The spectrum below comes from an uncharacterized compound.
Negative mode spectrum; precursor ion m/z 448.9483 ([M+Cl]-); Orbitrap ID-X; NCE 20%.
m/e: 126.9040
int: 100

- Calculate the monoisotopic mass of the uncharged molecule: 413.9787
- What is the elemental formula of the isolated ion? C16H15ClIO3S-
- Best-fit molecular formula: C16H15IO3S
- how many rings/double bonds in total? 9
- Structural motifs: carboxylic acid, methoxy, thioether, benzene ring
- Identify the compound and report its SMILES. c1cc(CC(=O)O)cc(SCc2ccccc2I)c1OC
- Identify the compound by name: {3-[(2-iodobenzyl)sulfanyl]-4-methoxyphenyl}acetic acid
